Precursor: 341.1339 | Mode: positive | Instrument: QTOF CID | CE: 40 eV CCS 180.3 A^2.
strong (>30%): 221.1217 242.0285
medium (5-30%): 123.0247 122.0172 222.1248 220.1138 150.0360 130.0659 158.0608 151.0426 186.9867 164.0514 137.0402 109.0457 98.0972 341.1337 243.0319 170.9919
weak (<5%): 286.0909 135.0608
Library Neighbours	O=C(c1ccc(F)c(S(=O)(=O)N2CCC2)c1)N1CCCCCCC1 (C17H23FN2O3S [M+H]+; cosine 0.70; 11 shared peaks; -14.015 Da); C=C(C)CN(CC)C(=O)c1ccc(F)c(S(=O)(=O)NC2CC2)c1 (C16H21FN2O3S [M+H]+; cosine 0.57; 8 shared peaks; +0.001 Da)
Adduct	[M+H]+
Formula	C16H21FN2O3S
Smiles	O=C(c1ccc(F)c(S(=O)(=O)NC2CC2)c1)N1CCCCCC1
